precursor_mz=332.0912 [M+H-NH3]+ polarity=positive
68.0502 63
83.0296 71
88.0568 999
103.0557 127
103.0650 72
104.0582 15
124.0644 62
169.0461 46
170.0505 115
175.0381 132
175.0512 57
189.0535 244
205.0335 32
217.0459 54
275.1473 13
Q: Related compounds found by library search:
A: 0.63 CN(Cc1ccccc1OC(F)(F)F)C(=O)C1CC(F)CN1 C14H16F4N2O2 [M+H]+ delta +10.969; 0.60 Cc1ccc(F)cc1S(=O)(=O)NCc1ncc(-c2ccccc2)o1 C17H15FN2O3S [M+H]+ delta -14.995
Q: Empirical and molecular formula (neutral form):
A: C15H16F4N2O3
Q: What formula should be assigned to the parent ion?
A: C15H14F4NO3+
Q: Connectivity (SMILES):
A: NC(=O)C1CC(F)CN1C(=O)CCc1ccccc1OC(F)(F)F
Q: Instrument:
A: Bruker timsTOF Pro 2
Q: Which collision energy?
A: stepped 20/40/60 eV
Q: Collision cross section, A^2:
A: 158.6
